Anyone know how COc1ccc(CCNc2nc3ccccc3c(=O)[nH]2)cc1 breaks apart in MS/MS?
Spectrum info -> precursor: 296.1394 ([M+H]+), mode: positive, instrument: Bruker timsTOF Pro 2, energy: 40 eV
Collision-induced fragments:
77.040: 12.8 [C6H5+]
79.055: 17.4 [C6H7+]
91.055: 5.4 [C7H7+]
103.055: 25.9 [C8H7+]
105.071: 78.6 [C8H9+]
120.058: 18.9
135.081: 100.0 [C9H11O+]
